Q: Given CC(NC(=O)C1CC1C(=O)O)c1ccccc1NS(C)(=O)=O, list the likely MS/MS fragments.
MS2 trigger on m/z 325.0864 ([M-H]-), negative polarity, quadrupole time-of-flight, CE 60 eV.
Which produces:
Large (> 30 %): 116.051 [C8H6N-] | Medium (5–30 %): 84.046 [C4H6NO-],118.067 [C8H8N-],78.986 [CH3O2S-],76.970 [CHO2S-],91.042 [C6H5N-],128.035 [C5H6NO3-],92.050 [C6H6N-],63.963 [O2S-] | Small (≤ 5 %): 196.045 [C9H10NO2S-]
CCS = 169.1
